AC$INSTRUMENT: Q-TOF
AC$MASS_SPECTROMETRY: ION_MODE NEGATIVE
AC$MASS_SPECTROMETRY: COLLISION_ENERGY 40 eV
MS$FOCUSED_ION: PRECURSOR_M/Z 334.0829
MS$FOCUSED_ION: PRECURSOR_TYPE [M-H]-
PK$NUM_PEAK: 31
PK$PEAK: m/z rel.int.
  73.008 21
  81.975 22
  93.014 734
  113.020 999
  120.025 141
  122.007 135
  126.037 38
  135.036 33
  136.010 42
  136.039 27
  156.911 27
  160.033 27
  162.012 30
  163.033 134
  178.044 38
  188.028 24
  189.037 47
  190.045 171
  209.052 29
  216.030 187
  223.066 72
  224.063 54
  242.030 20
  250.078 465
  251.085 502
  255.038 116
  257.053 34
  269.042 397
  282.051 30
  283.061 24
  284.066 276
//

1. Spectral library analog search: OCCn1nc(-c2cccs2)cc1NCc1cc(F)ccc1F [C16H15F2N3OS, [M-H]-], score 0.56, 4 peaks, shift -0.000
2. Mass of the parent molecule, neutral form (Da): 335.0904
3. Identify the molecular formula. C16H15F2N3OS
4. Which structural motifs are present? alcohol; benzene ring; thiophene; pyrimidine; aryl fluoride
5. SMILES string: c1cc(F)cc(F)c1C(CO)Nc1nc(C)nc2scc(C)c12
